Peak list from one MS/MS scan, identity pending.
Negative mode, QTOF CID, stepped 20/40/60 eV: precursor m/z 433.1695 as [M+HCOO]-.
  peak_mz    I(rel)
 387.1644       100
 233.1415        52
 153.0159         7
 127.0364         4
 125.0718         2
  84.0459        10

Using [M+HCOO]-, the arithmetic 433.1695 - 44.9982 gives 388.1713 Da for M.
Of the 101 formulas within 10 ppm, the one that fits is C20H22F2N4O2 (+0.6 ppm, RDBE 11).
What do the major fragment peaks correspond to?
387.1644 C20H21F2N4O2-, loss of formic acid from the adduct (CH2O2)
153.0159 C8H3F2O-, loss of C13H20N4O3
127.0364 C7H5F2-, loss of C14H18N4O4
84.0459 C4H6NO-, loss of C17H17F2N3O3
Annotated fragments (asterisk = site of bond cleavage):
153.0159 *C(=O)Cc1cc(F)ccc1F
127.0364 *Cc1cc(F)ccc1F
84.0459 *NC(=O)C1CC1
Best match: Cn1ccnc1C1CN(C(=O)Cc2cc(F)ccc2F)CC1NC(=O)C1CC1 [C20H22F2N4O2]
